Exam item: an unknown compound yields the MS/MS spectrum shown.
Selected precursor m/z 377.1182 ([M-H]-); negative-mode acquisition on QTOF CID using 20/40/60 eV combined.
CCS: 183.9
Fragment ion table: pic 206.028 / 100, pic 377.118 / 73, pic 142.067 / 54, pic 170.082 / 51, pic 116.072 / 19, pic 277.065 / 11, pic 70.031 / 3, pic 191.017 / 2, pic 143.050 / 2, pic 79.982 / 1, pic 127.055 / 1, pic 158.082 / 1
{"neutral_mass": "378.1249", "formula": "C18H22N2O5S", "groups": "carboxylic acid; amide; sulfonamide; benzene ring", "name": "2,2-dimethyl-3-[3-(naphthalene-2-sulfonamido)propanamido]propanoic acid", "smiles": "CC(C)(CNC(=O)CCNS(=O)(=O)c1ccc2ccccc2c1)C(=O)O"}
